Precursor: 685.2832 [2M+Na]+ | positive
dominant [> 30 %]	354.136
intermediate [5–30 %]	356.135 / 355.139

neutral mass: 331.1467
formula: C16H21N5OS
precursor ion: C32H42N10NaO2S2+
fragments: 354.136 C16H21N5NaOS+
rdbe: 9
instrument: Bruker timsTOF Pro 2
collision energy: 20 eV
ccs: 263.2
